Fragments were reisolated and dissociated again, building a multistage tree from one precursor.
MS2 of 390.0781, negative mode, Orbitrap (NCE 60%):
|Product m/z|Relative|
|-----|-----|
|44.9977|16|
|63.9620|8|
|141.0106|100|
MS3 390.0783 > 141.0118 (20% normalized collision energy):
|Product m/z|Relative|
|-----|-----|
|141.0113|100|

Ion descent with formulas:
C16H21ClNO6S- -(C9H15NO5S)-> C7H6ClO-
Ion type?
[M+HCOO]-
Chemical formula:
C15H20ClNO4S
SMILES:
Cc1ccc(Cl)c(OC(C)C(=O)NC2CCS(=O)(=O)CC2)c1
